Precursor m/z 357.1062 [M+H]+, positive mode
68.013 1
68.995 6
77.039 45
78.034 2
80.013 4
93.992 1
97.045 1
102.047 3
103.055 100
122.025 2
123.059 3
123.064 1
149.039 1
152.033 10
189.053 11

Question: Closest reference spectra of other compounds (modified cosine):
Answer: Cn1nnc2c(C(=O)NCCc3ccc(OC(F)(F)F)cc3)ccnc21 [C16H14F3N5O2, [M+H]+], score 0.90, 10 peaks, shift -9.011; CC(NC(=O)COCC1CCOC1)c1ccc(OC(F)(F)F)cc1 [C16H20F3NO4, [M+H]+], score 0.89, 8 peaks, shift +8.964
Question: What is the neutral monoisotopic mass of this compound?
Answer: 356.0984
Question: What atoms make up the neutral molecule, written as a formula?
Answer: C16H15F3N2O4
Question: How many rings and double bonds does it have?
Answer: 9
Question: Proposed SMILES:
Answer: CC(NC(=O)c1noc2c1COCC2)c1ccc(OC(F)(F)F)cc1
Question: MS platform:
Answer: Bruker timsTOF Pro 2
Question: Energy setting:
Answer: 60 eV
Question: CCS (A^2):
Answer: 180.5
